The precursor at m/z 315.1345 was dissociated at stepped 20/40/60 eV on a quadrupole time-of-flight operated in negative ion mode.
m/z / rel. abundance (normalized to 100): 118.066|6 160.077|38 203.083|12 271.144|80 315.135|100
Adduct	[M-H]-
Neutral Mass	316.1423
Formula	C17H20N2O4
Groups	carboxylic acid; amide; benzene ring; pyrrolidine
Smiles	CC(=O)N1CCc2cc(C(=O)N3CCC(C)(C(=O)O)C3)ccc21
